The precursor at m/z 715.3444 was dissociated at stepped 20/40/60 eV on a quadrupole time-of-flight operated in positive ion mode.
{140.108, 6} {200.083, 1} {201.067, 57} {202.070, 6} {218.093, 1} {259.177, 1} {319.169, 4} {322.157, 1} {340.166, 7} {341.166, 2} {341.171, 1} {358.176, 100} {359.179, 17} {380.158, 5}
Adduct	[2M+H]+
Formula	C19H23N3O4
Fragments	358.176 C19H24N3O4+, 340.166 C19H22N3O3+, 201.067 C11H9N2O2+, 140.108 C8H14NO+
Rdbe	10
Smiles	COc1ccc(-n2ccc(C(=O)N3CCCCC3CCC(=O)O)n2)cc1
